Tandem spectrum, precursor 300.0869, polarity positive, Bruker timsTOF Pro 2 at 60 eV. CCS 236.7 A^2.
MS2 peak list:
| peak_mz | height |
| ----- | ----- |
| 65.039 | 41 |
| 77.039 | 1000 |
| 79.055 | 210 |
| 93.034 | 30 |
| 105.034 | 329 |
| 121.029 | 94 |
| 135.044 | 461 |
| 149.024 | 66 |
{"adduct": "[M+H]+", "formula": "C16H13NO5", "smiles": "N(Cc1cccc2c1OCO2)C(=O)c1ccc(C(=O)O)cc1"}
